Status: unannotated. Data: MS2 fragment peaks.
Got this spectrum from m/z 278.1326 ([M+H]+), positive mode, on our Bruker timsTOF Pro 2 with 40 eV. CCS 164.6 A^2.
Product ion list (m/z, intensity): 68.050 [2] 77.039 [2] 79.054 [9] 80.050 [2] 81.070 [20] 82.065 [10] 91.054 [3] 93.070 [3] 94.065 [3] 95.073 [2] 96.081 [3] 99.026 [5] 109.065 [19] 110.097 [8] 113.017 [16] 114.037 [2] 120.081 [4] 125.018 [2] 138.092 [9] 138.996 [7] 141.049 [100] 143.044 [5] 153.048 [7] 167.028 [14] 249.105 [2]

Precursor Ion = C14H20N3OS+
Fragments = 167.028 C7H7N2OS+; 141.049 C6H9N2S+; 138.092 C8H12NO+; 113.017 C4H5N2S+; 109.065 C7H9O+; 82.065 C5H8N+; 81.070 C6H9+; 79.054 C6H7+
Formula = C14H19N3OS
Groups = amide; secondary amine; piperidine; thiazole
Smiles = O=C(Nc1nc(C2CC2)cs1)C1CC12CCNCC2
